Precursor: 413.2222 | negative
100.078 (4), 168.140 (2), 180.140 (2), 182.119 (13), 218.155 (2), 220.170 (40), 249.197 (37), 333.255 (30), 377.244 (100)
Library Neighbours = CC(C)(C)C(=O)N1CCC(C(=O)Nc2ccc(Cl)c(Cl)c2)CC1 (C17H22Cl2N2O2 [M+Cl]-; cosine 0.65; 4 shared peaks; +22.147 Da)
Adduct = [M+Cl]-
Neutral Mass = 378.2519
Formula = C21H34N2O4
Groups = carboxylic acid; amide; piperidine
Smiles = C1C(C(=O)N2CCC(C(=O)O)C3CCCCC32)CCCN1C(=O)C(C)CC
Instrument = Bruker timsTOF Pro 2
Collision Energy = 40 eV
Ccs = 196.2
